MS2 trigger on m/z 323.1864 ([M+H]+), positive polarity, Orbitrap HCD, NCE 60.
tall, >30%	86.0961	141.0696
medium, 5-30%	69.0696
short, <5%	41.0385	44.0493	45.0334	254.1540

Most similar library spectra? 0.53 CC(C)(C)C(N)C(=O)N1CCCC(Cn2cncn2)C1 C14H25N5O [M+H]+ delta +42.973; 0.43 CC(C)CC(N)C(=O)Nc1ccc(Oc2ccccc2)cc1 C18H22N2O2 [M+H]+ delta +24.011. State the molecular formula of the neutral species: C19H22N4O. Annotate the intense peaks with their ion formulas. 141.0696 C11H9+, 86.0961 C5H12N+, 69.0696 C5H9+. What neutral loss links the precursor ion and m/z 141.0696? C8H14N4O. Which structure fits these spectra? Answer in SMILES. CC(C)C(Cn1ccnn1)NC(=O)Cc1cccc2ccccc12.
